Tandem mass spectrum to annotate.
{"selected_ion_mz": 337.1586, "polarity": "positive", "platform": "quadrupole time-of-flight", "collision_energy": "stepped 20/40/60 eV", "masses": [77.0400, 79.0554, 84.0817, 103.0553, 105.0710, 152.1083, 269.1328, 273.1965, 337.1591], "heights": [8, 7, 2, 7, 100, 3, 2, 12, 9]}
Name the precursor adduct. [M+H]+
What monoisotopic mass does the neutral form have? 336.1508
Which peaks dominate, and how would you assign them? 105.0710 C8H9+; 79.0554 C6H7+; 77.0400 C6H5+
Going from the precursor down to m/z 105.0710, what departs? C9H16N2O3S
Diagnostic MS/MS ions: 77.0400 = phenyl
Candidate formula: C17H24N2O3S
Structural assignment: Cc1cccc(CS(=O)(=O)NC2CCN(C(=O)C3CC3)CC2)c1
